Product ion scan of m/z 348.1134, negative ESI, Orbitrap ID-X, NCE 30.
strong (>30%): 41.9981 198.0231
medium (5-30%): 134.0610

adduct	[M-H]-
formula	C15H19N5O3S
fragments	198.0231 C8H8NO3S-; 134.0610 C8H8NO-; 41.9981 CNO-
smiles	NC(=O)c1cc(S(=O)(=O)N2CCCC2c2nncn2C)ccc1C
